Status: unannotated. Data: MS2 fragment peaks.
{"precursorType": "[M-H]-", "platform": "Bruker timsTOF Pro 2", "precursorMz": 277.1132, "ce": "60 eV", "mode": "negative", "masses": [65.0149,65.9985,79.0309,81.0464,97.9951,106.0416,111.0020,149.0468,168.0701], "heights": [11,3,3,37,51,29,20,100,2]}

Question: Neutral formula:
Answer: C13H18N4OS
Question: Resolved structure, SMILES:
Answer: Cn1cc(C(=O)Nc2nc(CC(C)(C)C)cs2)cn1
Question: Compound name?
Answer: N-[4-(2,2-dimethylpropyl)-1,3-thiazol-2-yl]-1-methyl-1H-pyrazole-4-carboxamide
